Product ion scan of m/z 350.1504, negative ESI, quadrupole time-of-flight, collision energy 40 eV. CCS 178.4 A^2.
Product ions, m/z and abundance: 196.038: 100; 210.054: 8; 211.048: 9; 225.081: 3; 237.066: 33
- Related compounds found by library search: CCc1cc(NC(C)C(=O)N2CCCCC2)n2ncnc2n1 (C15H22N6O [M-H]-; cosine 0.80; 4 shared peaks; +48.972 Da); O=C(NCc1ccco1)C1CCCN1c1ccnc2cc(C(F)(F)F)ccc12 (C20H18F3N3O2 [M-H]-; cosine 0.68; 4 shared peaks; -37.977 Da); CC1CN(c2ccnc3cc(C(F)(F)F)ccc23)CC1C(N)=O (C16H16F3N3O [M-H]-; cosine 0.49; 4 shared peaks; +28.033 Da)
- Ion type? [M-H]-
- Proposed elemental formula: C18H20F3N3O
- Elemental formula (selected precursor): C18H19F3N3O-
- What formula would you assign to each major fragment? 237.066 C12H8F3N2-, 211.048 C10H6F3N2-, 210.054 C11H7F3N-, 196.038 C10H5F3N-
- Lost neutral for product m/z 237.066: C6H11NO
- Molecular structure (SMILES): CCCNC(=O)C1CCCN1c1cc(C(F)(F)F)nc2ccccc12
